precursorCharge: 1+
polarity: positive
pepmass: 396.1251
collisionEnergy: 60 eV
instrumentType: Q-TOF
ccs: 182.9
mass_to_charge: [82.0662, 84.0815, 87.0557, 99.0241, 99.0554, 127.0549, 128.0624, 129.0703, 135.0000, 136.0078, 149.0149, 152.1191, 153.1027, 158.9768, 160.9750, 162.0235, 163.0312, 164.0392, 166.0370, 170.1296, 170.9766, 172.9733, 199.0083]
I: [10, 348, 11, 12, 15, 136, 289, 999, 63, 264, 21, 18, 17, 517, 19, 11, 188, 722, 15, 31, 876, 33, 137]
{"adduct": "[M+H]+", "neutral_mass": "395.1167", "precursor_ion": "C19H24Cl2N3O2+", "fragments": "170.9766 C8H5Cl2+, 164.0392 C10H9Cl+, 158.9768 C7H5Cl2+, 129.0703 C10H9+, 84.0815 C5H10N+", "diagnostic_ions": "84.0815 = tetrahydropyridinium (piperidine type)", "formula": "C19H23Cl2N3O2", "rdbe": "9", "groups": "amide, urea, benzene ring, piperidine, aryl chloride", "smiles": "O=C1NCCN1C1CCCN(C(=O)C2(c3ccc(Cl)c(Cl)c3)CCC2)C1"}
